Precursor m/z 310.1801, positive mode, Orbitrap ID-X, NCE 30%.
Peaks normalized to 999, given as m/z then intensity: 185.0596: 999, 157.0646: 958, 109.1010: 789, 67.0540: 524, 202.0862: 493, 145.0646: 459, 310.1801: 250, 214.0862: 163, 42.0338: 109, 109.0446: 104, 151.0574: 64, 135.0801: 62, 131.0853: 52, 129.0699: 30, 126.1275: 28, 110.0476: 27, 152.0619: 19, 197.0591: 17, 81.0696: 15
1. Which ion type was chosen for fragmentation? [M+H]+
2. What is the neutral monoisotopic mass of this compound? 309.1729
3. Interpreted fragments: 214.0862 C13H12NO2+, 202.0862 C12H12NO2+, 185.0596 C12H9O2+, 157.0646 C11H9O+, 145.0646 C10H9O+, 109.1010 C8H13+, 67.0540 C5H7+, 42.0338 C2H4N+
4. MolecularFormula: C20H23NO2
5. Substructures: amide; benzene ring
6. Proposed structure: O=C(COc1ccc2ccccc2c1)NCCC1=CCCCC1
